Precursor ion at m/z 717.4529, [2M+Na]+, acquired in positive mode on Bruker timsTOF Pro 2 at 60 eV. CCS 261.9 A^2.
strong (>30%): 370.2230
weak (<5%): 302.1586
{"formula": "C18H29N5O2", "smiles": "COC1CC(c2nc(C)n[nH]2)N(CC(=O)N(C2CCCC2)C2CC2)C1", "name": "N-cyclopentyl-N-cyclopropyl-2-[(2S,4R)-4-methoxy-2-(3-methyl-1H-1,2,4-triazol-5-yl)pyrrolidin-1-yl]acetamide"}
